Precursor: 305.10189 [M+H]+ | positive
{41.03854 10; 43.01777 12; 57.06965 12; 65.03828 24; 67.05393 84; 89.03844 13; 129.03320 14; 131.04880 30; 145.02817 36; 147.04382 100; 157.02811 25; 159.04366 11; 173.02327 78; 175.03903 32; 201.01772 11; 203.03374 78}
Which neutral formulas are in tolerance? C16H16O6 (-0.2 ppm), C8H20N2O8S (+1.9 ppm), C13H17FO7 (-4.0 ppm); 30 CHNOPSFCl formulas within 5 ppm
Molecular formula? C16H16O6
Annotate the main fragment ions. 203.03374 C11H7O4+, 175.03903 C10H7O3+, 173.02327 C10H5O3+, 157.02811 C10H5O2+, 67.05393 C5H7+
Deduced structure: CC(C)(O)C(O)COc1c2occc2cc2ccc(=O)oc12
Name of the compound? Heraclenol
Family-level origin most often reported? Rutaceae
Instrument: Orbitrap ID-X
Which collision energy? 60% (normalized)
